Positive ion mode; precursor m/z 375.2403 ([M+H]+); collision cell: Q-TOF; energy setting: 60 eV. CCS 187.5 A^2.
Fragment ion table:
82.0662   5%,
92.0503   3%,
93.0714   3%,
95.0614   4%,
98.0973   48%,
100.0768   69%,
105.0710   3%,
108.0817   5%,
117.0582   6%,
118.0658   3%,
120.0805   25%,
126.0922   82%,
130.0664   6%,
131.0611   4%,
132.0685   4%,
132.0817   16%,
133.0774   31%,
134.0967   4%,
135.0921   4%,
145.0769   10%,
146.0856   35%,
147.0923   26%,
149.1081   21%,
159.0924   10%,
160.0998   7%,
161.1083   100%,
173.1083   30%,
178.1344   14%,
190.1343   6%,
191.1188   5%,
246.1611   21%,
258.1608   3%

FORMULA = C20H30N4O3
SMILES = C1COCCC12c1ncn(C)c1CCN2C(=O)CC(C)N1CCCCC1=O
